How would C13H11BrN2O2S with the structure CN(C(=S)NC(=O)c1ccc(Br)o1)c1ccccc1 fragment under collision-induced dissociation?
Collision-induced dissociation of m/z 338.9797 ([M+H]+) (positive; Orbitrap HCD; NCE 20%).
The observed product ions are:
108.081 = 0.40 C7H10N+, 150.037 = 1.00 C8H8NS+, 172.923 = 0.06 C5H2BrO2+, 231.059 = 0.06 C12H11N2OS+, 259.054 = 0.30 C13H11N2O2S+, 338.979 = 0.06 C13H12BrN2O2S+
